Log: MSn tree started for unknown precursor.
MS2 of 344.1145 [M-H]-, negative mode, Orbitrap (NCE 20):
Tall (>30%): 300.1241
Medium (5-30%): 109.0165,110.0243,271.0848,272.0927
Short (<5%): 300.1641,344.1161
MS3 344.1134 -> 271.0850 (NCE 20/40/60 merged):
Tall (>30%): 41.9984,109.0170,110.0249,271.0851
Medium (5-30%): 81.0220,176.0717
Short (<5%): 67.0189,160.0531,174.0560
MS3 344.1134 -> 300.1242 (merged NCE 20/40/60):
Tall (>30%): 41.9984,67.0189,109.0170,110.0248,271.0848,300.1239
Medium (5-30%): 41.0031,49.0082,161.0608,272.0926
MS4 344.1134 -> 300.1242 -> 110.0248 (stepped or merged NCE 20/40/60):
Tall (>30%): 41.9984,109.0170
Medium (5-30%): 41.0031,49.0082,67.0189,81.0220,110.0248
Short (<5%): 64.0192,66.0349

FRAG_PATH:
C18H18NO6- -(C3H5O2)-> C15H13NO4-
C18H18NO6- -(CO2)-> C17H18NO4- -(C12H14O2)-> C5H4NO2-
Formula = C18H19NO6
Smiles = CCOc1cc2c(cc1CNC(=O)c1ccc(C(=O)O)o1)OC(C)C2
